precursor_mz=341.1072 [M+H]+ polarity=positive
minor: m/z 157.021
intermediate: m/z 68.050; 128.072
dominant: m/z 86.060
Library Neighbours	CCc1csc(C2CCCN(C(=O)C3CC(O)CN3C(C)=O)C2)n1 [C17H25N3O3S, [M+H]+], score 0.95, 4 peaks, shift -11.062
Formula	C16H18ClFN2O3
Precursor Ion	C16H19ClFN2O3+
Groups	amide, alcohol, benzene ring, pyrrolidine, aryl fluoride, aryl chloride
Smiles	CC(=O)N1CC(O)CC1C(=O)N1CCc2c(Cl)cc(F)cc2C1
Instrument	Bruker timsTOF Pro 2
Collision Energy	60 eV
Ccs	177.1
